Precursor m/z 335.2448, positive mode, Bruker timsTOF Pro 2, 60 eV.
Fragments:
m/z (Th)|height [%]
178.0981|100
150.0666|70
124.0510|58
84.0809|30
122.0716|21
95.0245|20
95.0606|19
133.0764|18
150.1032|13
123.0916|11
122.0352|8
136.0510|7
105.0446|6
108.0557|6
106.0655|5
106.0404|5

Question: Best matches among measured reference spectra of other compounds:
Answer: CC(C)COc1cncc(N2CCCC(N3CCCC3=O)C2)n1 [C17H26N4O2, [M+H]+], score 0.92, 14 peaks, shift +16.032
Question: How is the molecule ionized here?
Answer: [M+H]+
Question: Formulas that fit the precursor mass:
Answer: C18H30N4O2 (+1.9 ppm), C17H34O6 (+5.9 ppm), C11H27FN10O (+6.6 ppm), C13H28F2N8 (-8.9 ppm); 13 CHNOPSFCl formulas within 10 ppm
Question: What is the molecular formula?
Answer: C18H30N4O2
Question: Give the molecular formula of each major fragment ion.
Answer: 178.0981 C9H12N3O+; 150.0666 C7H8N3O+; 133.0764 C8H9N2+; 124.0510 C5H6N3O+; 122.0716 C6H8N3+; 95.0606 C5H7N2+; 95.0245 C4H3N2O+; 84.0809 C5H10N+
Question: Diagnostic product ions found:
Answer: 84.0809 = tetrahydropyridinium (piperidine type)
Question: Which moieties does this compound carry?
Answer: alcohol, tertiary amine, piperidine
Question: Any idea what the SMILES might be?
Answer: OCCCOc1cncc(N2CCCC(N3CCCCCC3)C2)n1
